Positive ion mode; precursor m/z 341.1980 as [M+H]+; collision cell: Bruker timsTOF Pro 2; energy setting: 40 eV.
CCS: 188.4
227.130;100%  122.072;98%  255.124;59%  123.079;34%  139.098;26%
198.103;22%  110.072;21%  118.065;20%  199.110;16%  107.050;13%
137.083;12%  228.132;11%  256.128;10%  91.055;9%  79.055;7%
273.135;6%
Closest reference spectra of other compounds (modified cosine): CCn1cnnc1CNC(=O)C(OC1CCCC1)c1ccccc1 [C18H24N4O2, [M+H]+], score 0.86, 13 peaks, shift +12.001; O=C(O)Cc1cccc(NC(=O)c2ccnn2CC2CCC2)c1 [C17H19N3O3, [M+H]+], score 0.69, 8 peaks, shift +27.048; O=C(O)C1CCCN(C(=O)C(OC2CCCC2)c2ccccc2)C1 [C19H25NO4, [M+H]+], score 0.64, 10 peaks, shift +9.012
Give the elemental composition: C19H24N4O2
Top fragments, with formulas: 255.124 C14H15N4O+, 227.130 C13H15N4+, 139.098 C6H11N4+, 137.083 C6H9N4+, 122.072 C6H8N3+, 118.065 C8H8N+, 110.072 C5H8N3+, 107.050 C7H7O+
Deduced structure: O=C(NCc1nnc2n1CCC2)C(OC1CCCC1)c1ccccc1
